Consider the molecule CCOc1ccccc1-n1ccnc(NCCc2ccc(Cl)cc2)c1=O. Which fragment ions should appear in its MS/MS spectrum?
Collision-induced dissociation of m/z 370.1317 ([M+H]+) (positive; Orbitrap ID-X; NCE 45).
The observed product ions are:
103.0537 249
139.0303 999
187.0496 24
188.0816 38
204.0765 47
216.0765 44
232.1078 75
370.1315 122
